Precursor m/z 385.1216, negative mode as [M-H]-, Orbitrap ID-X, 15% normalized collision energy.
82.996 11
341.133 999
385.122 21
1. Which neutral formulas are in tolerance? C16H26F3O3PS (-0.9 ppm), C10H20F2N8O4S (-1.9 ppm), C15H20ClF5N4 (-2.0 ppm), C12H23F5N2O4S (-2.6 ppm), C20H22N2O4S (-3.0 ppm); 74 CHNOPSFCl formulas within 5 ppm
2. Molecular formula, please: C20H22N2O4S
3. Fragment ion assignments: 341.133 C19H21N2O2S-
4. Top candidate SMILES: O=C(O)c1ccc(C(=O)NC2CCN(C(=O)CCc3ccccc3)CC2)s1
5. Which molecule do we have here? 5-{[1-(3-phenylpropanoyl)piperidin-4-yl]carbamoyl}thiophene-2-carboxylic acid
